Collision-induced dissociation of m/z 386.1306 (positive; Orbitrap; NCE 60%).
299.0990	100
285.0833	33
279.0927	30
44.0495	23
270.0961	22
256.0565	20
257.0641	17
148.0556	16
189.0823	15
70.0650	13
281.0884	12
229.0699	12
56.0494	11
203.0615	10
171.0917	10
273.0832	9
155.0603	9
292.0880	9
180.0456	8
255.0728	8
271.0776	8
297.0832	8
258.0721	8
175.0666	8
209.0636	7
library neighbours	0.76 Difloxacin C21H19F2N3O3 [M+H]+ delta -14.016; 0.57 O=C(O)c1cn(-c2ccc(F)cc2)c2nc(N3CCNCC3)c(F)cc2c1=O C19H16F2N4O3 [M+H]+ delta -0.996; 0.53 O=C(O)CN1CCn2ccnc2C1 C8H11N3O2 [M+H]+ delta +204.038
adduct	[M+H]+
candidate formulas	C20H17F2N3O3 (-1.2 ppm), C9H22F3N5O6S (-2.5 ppm), C11H20FN5O9 (-3.1 ppm); 62 CHNOPSFCl formulas within 5 ppm
formula	C20H17F2N3O3
precursor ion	C20H18F2N3O3+
fragments	299.0990 C17H13F2N2O+; 285.0833 C16H11F2N2O+; 279.0927 C17H12FN2O+; 270.0961 C16H12F2N2+; 257.0641 C15H9F2NO+; 256.0565 C15H8F2NO+; 70.0650 C4H8N+; 44.0495 C2H6N+
name	Sarafloxacin
smiles	O=C(O)c1cn(-c2ccc(F)cc2)c2cc(N3CCNCC3)c(F)cc2c1=O
